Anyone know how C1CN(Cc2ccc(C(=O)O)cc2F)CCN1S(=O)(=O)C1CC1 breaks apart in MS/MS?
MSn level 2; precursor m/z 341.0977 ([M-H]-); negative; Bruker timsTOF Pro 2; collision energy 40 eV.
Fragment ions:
Tall: 105.001 257.077
Medium: 63.962 64.971 116.050 120.012 130.066 136.057 146.029 277.101
Short: 173.110 269.080
CCS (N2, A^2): 193.0
